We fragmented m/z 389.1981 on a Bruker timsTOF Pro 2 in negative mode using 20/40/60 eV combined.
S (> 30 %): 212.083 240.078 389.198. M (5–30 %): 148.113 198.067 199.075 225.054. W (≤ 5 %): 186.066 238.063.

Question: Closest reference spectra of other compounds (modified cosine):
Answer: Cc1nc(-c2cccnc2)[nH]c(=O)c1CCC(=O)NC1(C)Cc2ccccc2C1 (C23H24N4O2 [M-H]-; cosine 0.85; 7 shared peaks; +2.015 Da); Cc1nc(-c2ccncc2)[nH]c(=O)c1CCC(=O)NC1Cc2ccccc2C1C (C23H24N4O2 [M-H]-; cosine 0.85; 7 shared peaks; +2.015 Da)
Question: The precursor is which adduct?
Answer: [M-H]-
Question: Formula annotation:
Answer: C23H26N4O2
Question: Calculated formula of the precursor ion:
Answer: C23H25N4O2-
Question: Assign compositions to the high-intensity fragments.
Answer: 240.078 C13H10N3O2-; 225.054 C12H7N3O2-; 212.083 C12H10N3O-; 198.067 C11H8N3O-; 148.113 C10H14N-
Question: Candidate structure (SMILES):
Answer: Cc1nc(-c2cccnc2)[nH]c(=O)c1CCC(=O)N(C)c1ccc(C(C)C)cc1
